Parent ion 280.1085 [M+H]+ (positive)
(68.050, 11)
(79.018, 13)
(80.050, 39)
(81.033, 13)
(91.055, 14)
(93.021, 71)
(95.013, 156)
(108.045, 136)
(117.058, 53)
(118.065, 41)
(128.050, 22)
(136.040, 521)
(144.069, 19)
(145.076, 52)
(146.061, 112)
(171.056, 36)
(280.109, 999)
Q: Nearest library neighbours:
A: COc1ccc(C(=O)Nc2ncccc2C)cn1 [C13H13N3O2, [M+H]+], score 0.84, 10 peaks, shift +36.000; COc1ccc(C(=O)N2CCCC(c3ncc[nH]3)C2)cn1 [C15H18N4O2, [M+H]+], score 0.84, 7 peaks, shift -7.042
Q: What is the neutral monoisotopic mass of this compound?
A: 279.1008
Q: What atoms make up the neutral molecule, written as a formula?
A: C16H13N3O2
Q: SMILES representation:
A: COc1ccc(C(=O)Nc2cncc3ccccc23)cn1
Q: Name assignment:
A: N-(isoquinolin-4-yl)-6-methoxypyridine-3-carboxamide
Q: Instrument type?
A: Bruker timsTOF Pro 2
Q: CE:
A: 20/40/60 eV combined
Q: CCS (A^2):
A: 167.4
